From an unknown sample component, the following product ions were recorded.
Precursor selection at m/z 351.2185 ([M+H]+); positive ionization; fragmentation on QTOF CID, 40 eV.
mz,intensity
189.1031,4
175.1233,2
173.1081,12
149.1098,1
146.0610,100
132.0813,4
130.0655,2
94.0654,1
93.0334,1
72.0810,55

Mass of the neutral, [M+H]+ basis: 351.2185 - 1.0073 = 350.2112 Da
Got 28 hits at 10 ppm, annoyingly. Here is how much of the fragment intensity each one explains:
C21H26N4O +1.6 ppm, 99%
C18H27FN4O2 -1.7 ppm, 99%
C19H31N2O2P -3.1 ppm, 100%
C20H31ClN2O -3.6 ppm, 100%
C18H30N4OS -8.0 ppm, 99%
Rather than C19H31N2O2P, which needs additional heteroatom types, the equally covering C21H26N4O is selected (+1.6 ppm, RDBE 11).
The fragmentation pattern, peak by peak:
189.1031 C11H13N2O+, loss of C10H14N2
173.1081 C11H13N2+, loss of C10H14N2O
146.0610 C9H8NO+, loss of C12H19N3
132.0813 C9H10N+, loss of C12H17N3O
72.0810 C4H10N+, loss of C17H17N3O
Candidate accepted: CC(c1nc2ccccc2o1)N(C)CC1CCN(C)C1c1cccnc1, C21H26N4O.
